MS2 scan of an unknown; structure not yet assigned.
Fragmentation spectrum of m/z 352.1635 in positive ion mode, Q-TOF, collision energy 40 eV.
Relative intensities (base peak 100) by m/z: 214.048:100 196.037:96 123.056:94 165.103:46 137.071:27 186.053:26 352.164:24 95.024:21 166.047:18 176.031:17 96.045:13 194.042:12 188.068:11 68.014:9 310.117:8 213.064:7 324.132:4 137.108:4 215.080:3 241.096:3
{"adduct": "[M+H]+", "neutral_mass": "351.1558", "precursor_ion": "C18H21F3N3O+", "fragments": "214.048 C10H7F3NO+, 196.037 C10H5F3N+, 123.056 C6H7N2O+", "formula": "C18H20F3N3O", "rdbe": "9", "groups": "amide; benzene ring; pyrazole; trifluoromethyl", "smiles": "CCn1cc(C(=O)N2CCc3c2cccc3C(F)(F)F)c(C(C)C)n1"}
